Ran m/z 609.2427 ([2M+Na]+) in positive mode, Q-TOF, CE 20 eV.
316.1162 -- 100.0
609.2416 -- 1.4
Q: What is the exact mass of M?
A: 293.1263
Q: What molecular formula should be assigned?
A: C15H19NO5
Q: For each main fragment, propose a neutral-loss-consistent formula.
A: 316.1162 C15H19NNaO5+
Q: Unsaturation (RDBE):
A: 7
